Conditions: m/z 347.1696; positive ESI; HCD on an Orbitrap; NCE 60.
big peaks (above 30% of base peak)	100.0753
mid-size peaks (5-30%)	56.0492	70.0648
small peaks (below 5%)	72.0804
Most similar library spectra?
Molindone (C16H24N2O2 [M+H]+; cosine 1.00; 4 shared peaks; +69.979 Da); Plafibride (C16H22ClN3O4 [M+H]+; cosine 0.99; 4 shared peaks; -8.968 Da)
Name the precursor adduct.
[M+H]+
Neutral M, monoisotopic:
346.1617
Formula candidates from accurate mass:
C17H25ClF2N2O (-0.1 ppm), C10H27N4O7P (+1.7 ppm), C15H21F3N4O2 (+1.9 ppm), C19H29Cl2F (-2.1 ppm), C13H26N6OS2 (+4.0 ppm); 27 CHNOPSFCl formulas within 5 ppm
Formula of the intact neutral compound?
C15H21F3N4O2
PRECURSOR_FORMULA:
C15H22F3N4O2+
Fragment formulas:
100.0753 C5H10NO+; 72.0804 C4H10N+; 70.0648 C4H8N+; 56.0492 C3H6N+
Functional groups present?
amide, tertiary amine, piperidine, morpholine, pyrazole, trifluoromethyl
Top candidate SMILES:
O=C(CN1CCOCC1)N1CCC(n2ccc(C(F)(F)F)n2)CC1
